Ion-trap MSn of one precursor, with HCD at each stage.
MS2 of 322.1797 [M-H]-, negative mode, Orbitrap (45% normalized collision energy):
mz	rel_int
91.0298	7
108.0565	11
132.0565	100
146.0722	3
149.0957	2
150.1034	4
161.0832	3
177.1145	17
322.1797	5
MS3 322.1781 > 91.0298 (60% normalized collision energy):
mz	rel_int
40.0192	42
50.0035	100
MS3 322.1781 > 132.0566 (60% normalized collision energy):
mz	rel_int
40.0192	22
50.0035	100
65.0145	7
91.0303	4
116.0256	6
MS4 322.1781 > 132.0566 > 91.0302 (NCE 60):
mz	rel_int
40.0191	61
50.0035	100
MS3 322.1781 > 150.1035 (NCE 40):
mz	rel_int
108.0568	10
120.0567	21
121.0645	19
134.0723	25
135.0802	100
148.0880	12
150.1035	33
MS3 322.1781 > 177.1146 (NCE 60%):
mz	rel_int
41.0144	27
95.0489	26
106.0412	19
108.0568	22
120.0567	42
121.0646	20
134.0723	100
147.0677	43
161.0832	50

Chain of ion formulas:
C17H20N7- -(C12H17N5)-> C5H3N2-
C17H20N7- -(C10H14N4)-> C7H6N3- -(C2H3N)-> C5H3N2-
C17H20N7- -(C9H8N4)-> C8H12N3-
C17H20N7- -(C8H7N3)-> C9H13N4-
FORMULA: C17H21N7
NAME: 2-methyl-6-[6-methyl-8-(5-methyl-4H-1,2,4-triazol-3-yl)-2,6-diazaspiro[3.4]octan-2-yl]pyridine-3-carbonitrile
SMILES: Cc1nc(C2CN(C)CC23CN(c2ccc(C#N)c(C)n2)C3)n[nH]1
